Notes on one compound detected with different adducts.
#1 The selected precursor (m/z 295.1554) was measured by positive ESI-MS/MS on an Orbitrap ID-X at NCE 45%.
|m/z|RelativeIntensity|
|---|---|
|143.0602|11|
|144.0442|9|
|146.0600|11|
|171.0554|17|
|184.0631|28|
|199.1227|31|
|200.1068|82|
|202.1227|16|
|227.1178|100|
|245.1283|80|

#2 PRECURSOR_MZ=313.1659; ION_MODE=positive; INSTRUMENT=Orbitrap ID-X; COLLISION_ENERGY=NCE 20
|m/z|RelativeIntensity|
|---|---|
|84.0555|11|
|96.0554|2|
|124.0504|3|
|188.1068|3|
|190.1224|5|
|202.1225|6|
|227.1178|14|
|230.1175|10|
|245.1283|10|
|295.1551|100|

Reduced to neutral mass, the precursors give 312.1587 from 295.1554 as [M+H-H2O]+; 312.1586 from 313.1659 as [M+H]+.
Question: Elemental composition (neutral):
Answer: C17H20N4O2
Question: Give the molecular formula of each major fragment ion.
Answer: from the [M+H-H2O]+ precursor, 227.1178 C14H15N2O+, 200.1068 C13H14NO+, 199.1227 C13H15N2+, 184.0631 C11H8N2O+, 171.0554 C10H7N2O+
Question: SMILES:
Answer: CC(C)Cn1ccc2c(OCC(=O)Nc3ccn[nH]3)cccc21
